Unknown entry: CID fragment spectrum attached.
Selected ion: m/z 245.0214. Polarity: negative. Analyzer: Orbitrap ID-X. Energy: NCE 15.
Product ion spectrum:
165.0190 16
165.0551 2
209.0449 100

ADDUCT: [M+Cl]-
NEUTRAL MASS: 210.0528
PRECURSOR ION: C10H10ClO5-
FRAGMENTS: 209.0449 C10H9O5-, 165.0190 C8H5O4-
NEUTRAL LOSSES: ClH (hydrogen chloride) to 209.0449
FORMULA: C10H10O5
SMILES: CC1OC(=O)c2c(O)ccc(O)c2C1O
